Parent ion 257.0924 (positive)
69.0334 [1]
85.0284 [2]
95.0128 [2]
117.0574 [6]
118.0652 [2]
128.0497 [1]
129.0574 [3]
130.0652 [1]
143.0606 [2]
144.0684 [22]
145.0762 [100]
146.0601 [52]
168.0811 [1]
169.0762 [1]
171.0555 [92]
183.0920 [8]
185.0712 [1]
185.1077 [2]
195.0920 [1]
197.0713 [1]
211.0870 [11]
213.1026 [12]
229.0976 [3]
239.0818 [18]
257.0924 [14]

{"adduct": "[M+H]+", "candidate_formulas": "C14H12N2O3 (+1.3 ppm), C12H14F2N2S (+2.1 ppm), C8H18Cl2N4O (-2.5 ppm), C11H13FN2O4 (-3.2 ppm), C9H13ClN6O (+4.6 ppm); 11 CHNOPSFCl formulas within 5 ppm", "formula": "C14H12N2O3", "precursor_ion": "C14H13N2O3+", "smiles": "O=C(O)C1CC1C(=O)Nc1ccc2ncccc2c1", "instrument": "Orbitrap ID-X", "collision_energy": "45% (normalized)"}
